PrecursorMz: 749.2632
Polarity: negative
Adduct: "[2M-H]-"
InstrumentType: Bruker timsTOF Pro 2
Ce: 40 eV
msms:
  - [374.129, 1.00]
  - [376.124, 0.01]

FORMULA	C19H22ClN3O3
PRECURSOR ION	C38H43Cl2N6O6-
